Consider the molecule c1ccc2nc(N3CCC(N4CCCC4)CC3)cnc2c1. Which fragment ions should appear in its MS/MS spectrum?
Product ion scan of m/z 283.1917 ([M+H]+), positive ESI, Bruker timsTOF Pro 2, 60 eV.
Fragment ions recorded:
184.088 / 98; 183.082 / 60; 170.072 / 47; 158.072 / 296; 131.061 / 149; 129.045 / 1000
102.034 / 396
